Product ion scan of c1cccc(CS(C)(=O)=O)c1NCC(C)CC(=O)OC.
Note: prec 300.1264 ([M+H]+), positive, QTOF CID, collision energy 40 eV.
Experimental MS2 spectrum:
peak 107.0733 9 "C7H9N+" / peak 118.0659 30 "C8H8N+" / peak 130.0664 8 "C9H8N+" / peak 131.0736 19 "C9H9N+" / peak 132.0455 8 / peak 132.0813 18 "C9H10N+" / peak 144.0819 19 "C10H10N+" / peak 145.0897 37 "C10H11N+" / peak 146.0609 43 / peak 146.0966 20 "C10H12N+" / peak 160.1130 100 "C11H14N+" / peak 188.1080 94 "C12H14NO+"
